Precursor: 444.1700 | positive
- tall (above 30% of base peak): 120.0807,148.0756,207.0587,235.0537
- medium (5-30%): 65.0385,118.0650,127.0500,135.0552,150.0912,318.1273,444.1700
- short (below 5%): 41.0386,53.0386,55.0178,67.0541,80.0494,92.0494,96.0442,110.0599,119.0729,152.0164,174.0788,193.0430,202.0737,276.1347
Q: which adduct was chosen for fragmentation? [M+H]+
Monoisotopic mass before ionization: 443.1627
Possible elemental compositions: C21H25N5O4S (0.0 ppm), C20H23FN7O2P (-1.7 ppm), C16H29NO13 (-2.6 ppm); 99 CHNOPSFCl formulas within 5 ppm
What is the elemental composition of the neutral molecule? C21H25N5O4S
Assign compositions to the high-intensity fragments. 318.1273 C16H20N3O2S+; 235.0537 C11H11N2O2S+; 207.0587 C10H11N2OS+; 148.0756 C9H10NO+; 120.0807 C8H10N+
What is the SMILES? COc1cnc(OC2CCN(C(=O)CC3CSc4nc5c(c(=O)n43)CCC5)CC2)nc1
Which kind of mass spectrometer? Orbitrap ID-X, MSn scans merged into one pseudo-MS2
Collision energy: merged NCE 20/30/40/60
